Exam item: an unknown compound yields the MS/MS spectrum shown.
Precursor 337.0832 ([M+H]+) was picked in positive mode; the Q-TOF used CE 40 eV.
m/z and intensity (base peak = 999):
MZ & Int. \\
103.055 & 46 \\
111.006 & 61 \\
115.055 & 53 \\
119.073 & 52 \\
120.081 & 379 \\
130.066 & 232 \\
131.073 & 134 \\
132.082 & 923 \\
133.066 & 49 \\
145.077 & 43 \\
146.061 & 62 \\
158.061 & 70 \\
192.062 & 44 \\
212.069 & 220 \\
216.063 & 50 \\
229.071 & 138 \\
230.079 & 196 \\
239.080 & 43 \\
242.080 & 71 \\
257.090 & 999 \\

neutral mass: 336.0755
precursor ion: C13H16F3N2O3S+
fragments: 257.090 C12H12F3N2O+; 230.079 C11H11F3NO+; 212.069 C11H9F3N+; 158.061 C10H8NO+; 131.073 C9H9N+; 130.066 C9H8N+; 115.055 C9H7+; 111.006 C3H2F3O+
formula: C13H15F3N2O3S
rdbe: 6
groups: amide, sulfonamide, benzene ring, trifluoromethyl
smiles: CS(=O)(=O)N1CCc2c(cccc2NC(=O)CC(F)(F)F)C1
name: 3,3,3-trifluoro-N-(2-methanesulfonyl-1,2,3,4-tetrahydroisoquinolin-5-yl)propanamide
